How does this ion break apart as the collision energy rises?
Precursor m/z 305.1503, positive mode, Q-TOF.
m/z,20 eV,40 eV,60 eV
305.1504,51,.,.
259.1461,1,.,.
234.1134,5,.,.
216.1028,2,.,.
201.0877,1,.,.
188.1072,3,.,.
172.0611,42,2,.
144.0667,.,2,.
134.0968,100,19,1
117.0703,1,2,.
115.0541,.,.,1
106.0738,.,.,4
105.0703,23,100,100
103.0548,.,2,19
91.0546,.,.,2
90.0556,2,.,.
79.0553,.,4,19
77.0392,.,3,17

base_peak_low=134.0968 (C9H12N+); base_peak_high=105.0703 (C8H9+)
1. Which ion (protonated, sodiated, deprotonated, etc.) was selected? [M+H]+
2. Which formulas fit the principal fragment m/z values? 172.0611 C7H10NO4+; 134.0968 C9H12N+; 105.0703 C8H9+; 103.0548 C8H7+; 79.0553 C6H7+; 77.0392 C6H5+
3. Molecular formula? C16H20N2O4
4. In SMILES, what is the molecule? CN(CC(=O)O)C(=O)C1CC(=O)N(CCc2ccccc2)C1
5. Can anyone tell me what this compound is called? 2-{N-methyl-1-[5-oxo-1-(2-phenylethyl)pyrrolidin-3-yl]formamido}acetic acid
